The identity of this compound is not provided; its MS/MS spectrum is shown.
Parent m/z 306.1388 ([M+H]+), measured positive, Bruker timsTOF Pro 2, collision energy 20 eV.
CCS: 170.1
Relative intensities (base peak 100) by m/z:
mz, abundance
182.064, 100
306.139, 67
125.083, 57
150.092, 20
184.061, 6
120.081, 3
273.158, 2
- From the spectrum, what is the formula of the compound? C14H19N5OS
- Functional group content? methoxy, aniline nitrogen, thioether, pyridine
- Structure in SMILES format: C=CCn1c(N)nnc1SCc1ncc(C)c(OC)c1C
